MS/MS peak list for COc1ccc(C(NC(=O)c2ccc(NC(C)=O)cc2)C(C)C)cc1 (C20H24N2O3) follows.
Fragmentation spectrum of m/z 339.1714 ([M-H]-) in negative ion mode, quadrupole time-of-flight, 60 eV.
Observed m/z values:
mz_array: [91.0419, 92.0507, 93.0345, 118.0303, 120.0459, 133.0535]
intensity_array: [7, 8, 8, 37, 100, 59]
assignment: [null, "C6H6N-", "C6H5O-", "C7H4NO-", "C7H6NO-", "C8H7NO-"]
CCS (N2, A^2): 199.2
